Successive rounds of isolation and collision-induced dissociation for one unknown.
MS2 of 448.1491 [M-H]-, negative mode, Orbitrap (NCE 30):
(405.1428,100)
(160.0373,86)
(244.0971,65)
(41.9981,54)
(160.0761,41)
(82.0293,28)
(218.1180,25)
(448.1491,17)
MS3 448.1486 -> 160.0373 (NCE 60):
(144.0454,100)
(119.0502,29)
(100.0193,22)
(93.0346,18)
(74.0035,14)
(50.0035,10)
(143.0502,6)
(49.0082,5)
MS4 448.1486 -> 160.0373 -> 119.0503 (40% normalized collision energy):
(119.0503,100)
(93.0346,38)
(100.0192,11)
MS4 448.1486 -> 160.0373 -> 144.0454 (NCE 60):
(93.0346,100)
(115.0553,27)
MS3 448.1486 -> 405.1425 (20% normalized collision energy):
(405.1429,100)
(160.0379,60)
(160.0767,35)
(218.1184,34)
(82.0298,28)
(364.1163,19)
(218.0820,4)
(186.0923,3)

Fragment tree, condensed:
C22H21F3N3O4- -(C15H16N2O4)-> C7H5F3N-
C22H21F3N3O4- -(CHNO)-> C21H20F3N2O3-
Candidate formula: C22H22F3N3O4
Proposed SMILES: COCCOc1ccc(C2NC(=O)NC(C)=C2C(=O)Nc2ccccc2C(F)(F)F)cc1
